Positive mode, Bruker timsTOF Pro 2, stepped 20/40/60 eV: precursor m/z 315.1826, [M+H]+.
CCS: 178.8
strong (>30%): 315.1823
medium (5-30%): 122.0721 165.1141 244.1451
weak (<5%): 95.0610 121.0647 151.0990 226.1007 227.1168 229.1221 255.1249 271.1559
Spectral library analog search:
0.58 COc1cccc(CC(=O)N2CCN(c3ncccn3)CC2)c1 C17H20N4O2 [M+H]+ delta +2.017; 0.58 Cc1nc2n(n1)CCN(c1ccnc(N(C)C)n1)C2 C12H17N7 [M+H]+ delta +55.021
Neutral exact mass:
314.1743
Which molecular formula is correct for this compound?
C17H22N4O2
Key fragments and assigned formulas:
255.1249 C14H15N4O+, 244.1451 C14H18N3O+, 165.1141 C8H13N4+, 151.0990 C7H11N4+, 122.0721 C6H8N3+
Unsaturation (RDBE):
9
What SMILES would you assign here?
COc1cccc(C2CN(c3ccnc(N(C)C)n3)CCO2)c1
Library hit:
4-[2-(3-methoxyphenyl)morpholin-4-yl]-N,N-dimethylpyrimidin-2-amine
